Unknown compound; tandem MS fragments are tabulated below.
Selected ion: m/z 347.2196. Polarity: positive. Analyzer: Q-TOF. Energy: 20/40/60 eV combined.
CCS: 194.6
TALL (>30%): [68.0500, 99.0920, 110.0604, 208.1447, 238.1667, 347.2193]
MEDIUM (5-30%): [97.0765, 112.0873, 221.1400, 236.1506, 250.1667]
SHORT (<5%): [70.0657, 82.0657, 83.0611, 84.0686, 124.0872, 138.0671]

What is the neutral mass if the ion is [M+H]+? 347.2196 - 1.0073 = 346.2123 Da.
29 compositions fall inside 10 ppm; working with C17H26N6O2 (+1.7 ppm; RDBE 8).
Fragment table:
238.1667 C11H20N5O+, loss of C6H7NO
236.1506 C11H18N5O+, loss of C6H9NO
208.1447 C11H18N3O+, loss of C6H9N3O
110.0604 C6H8NO+, loss of C11H19N5O
99.0920 C5H11N2+, loss of C12H16N4O2
97.0765 C5H9N2+, loss of C12H18N4O2
68.0500 C4H6N+, loss of C13H21N5O2
Interpreted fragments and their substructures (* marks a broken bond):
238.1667 *N1CCN(CC(=O)Nc2cc(C)nn2C)CC1
236.1506 *N1CCN(CC(=O)Nc2cc(C)nn2C)CC1
208.1447 *CN1CCN(Cc2c(C)noc2C)CC1
110.0604 *Cc1c(C)noc1C
The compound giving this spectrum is 2-{4-[(3,5-dimethyl-1,2-oxazol-4-yl)methyl]piperazin-1-yl}-N-(1,3-dimethyl-1H-pyrazol-5-yl)acetamide, C17H26N6O2, SMILES Cc1cc(NC(=O)CN2CCN(Cc3c(C)noc3C)CC2)n(C)n1.
Exact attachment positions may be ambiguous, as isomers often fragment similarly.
